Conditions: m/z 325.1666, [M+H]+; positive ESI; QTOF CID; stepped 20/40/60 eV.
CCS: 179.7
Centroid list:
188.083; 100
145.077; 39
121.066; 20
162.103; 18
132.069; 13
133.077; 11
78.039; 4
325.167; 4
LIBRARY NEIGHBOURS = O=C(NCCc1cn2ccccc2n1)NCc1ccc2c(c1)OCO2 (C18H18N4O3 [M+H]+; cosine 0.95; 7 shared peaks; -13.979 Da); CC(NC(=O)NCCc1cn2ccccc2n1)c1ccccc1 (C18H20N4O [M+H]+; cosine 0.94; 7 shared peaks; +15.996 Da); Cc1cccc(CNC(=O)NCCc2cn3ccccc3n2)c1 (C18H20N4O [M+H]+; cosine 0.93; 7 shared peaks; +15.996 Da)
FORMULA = C18H20N4O2
SMILES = COc1ccc(CNC(=O)NCCc2cn3ccccc3n2)cc1
